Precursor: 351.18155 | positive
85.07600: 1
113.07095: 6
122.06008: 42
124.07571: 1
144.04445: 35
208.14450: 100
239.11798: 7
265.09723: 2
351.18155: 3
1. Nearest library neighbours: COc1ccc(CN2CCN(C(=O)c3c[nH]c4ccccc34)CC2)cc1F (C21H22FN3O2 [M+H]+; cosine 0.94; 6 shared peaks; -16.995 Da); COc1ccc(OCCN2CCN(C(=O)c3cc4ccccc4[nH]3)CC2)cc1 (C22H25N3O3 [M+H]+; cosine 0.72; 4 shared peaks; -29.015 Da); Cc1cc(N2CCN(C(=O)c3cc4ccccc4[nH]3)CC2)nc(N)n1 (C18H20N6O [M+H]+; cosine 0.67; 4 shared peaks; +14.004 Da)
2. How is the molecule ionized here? [M+H]+
3. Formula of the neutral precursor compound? C20H22N4O2
4. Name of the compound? 3-{4-[(6-METHOXYPYRIDIN-3-YL)METHYL]PIPERAZINE-1-CARBONYL}-1H-INDOLE
5. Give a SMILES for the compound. c1nc(OC)ccc1CN1CCN(C(=O)c2c[nH]c3ccccc23)CC1
6. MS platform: Orbitrap ID-X
7. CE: NCE 20
